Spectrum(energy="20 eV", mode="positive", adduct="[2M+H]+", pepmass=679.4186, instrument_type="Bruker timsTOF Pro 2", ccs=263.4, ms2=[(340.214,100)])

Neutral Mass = 339.2059
Formula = C19H25N5O
Precursor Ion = C38H51N10O2+
Fragments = 340.214 C19H26N5O+
